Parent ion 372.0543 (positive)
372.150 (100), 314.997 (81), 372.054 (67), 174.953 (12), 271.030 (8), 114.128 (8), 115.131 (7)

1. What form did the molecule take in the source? [M+H]+
2. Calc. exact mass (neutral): 371.0471
3. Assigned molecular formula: C15H16Cl3N5
4. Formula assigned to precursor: C15H17Cl3N5+
5. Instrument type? Orbitrap ID-X
6. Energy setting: 20% (normalized)
